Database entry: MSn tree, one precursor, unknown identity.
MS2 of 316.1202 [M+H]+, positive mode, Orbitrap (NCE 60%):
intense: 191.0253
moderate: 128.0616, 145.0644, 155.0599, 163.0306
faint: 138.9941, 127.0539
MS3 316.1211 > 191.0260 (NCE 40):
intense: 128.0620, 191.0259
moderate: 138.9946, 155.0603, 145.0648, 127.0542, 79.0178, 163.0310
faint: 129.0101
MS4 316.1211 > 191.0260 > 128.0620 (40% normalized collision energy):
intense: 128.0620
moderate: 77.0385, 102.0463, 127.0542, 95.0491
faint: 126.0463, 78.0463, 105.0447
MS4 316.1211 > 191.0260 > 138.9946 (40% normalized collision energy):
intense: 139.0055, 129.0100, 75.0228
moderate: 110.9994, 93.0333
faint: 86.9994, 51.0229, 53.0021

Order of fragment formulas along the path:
C17H19ClN3O+ -(C6H11N3)-> C11H8ClO+ -(CClO)-> C10H8+
C17H19ClN3O+ -(C6H11N3)-> C11H8ClO+ -(C4H4)-> C7H4ClO+
Neutral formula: C17H18ClN3O. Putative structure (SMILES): Clc1cccc(-c2ccc(CNCCCn3ccnc3)o2)c1.
